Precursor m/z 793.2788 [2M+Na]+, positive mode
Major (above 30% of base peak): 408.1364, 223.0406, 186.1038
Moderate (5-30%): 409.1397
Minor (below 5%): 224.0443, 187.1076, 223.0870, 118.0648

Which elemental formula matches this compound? C20H23N3O3S
Any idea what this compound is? N-(3,5-dimethyl-1-phenyl-1H-pyrazol-4-yl)-4-methoxy-2,5-dimethylbenzene-1-sulfonamide
SMILES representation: COc1cc(C)c(S(=O)(=O)Nc2c(C)nn(-c3ccccc3)c2C)cc1C
Instrument: Bruker timsTOF Pro 2
CE: 40 eV
CCS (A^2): 284.2
